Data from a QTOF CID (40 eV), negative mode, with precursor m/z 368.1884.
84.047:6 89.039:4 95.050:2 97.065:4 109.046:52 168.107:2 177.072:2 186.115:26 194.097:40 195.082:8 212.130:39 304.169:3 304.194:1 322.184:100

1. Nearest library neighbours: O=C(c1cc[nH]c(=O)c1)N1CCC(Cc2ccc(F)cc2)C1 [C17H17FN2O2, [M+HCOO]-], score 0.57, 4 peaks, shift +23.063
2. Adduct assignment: [M+HCOO]-
3. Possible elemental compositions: C11H26FN7OS (-0.5 ppm), C18H26FNO3 (+1.6 ppm), C13H27ClFN5O (+4.3 ppm), C10H25N7O5 (-4.7 ppm), C14H22FN7O (+9.9 ppm); 21 CHNOPSFCl formulas within 10 ppm
4. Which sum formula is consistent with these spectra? C18H26FNO3
5. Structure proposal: C(C(=O)NC1(CCO)CCOCC1)C(C)Cc1cccc(F)c1
